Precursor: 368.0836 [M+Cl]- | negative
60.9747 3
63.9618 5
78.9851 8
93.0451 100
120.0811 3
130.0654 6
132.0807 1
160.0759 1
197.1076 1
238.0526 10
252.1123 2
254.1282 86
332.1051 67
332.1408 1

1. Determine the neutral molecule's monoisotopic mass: 333.1147
2. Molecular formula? C16H19N3O3S
3. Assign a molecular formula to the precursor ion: C16H19ClN3O3S-
4. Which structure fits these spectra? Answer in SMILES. Cc1ccc(C)c(N(CC(=O)Nc2cccnc2)S(C)(=O)=O)c1
5. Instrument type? Orbitrap ID-X
6. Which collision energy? NCE 15/20/60 merged
